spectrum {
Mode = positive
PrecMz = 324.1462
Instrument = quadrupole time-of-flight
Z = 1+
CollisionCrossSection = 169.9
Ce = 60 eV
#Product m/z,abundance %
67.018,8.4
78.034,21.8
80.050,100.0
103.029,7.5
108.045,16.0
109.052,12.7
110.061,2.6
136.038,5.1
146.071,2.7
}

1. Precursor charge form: [M+H]+
2. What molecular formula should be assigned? C17H17N5O2
3. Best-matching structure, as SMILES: c1cc(C(=O)N2CCN(c3cc(C#N)ccn3)CC2)cc(=O)n1C
4. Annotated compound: 2-[4-(1-methyl-2-oxo-1,2-dihydropyridine-4-carbonyl)piperazin-1-yl]pyridine-4-carbonitrile
